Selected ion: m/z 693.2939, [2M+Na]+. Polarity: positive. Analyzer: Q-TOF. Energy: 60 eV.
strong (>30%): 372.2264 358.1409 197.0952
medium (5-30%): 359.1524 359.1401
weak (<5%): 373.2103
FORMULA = C21H21NO3
NAME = N-[(4-methoxyphenyl)(phenyl)methyl]-2,5-dimethylfuran-3-carboxamide
SMILES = C(NC(=O)c1cc(C)oc1C)(c1ccccc1)c1ccc(OC)cc1
